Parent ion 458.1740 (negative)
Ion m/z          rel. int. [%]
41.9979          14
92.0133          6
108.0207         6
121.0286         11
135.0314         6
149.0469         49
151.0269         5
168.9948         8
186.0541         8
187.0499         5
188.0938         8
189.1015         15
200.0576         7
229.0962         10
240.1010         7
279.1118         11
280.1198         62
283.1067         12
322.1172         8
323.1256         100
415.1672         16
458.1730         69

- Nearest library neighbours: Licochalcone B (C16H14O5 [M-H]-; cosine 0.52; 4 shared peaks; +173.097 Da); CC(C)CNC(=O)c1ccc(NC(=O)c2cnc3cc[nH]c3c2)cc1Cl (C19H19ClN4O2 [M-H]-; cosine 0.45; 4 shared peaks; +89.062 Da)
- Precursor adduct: [M-H]-
- Formula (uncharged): C23H29N3O5S
- Neutral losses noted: CHNO (isocyanic acid) to 415.1672
- Peaks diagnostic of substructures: 41.9979 = cyanate
- Substructures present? amide; aniline nitrogen; sulfonamide; benzene ring; pyrrolidine
- Structure, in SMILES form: CC(C)CCOc1ccc(S(=O)(=O)Nc2ccc(C(=O)N3CCCC3)cc2)cc1C(N)=O
- MS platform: Orbitrap ID-X
- Collision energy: NCE 20/45/60 merged
